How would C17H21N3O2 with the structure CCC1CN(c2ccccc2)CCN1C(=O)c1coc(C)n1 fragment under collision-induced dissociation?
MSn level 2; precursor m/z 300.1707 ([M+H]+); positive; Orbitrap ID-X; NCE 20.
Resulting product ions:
peakList = [(131.0853, 3), (148.1119, 4), (153.0658, 100), (181.0974, 8), (207.1129, 5), (229.0973, 20), (257.1285, 7), (300.1711, 79)]
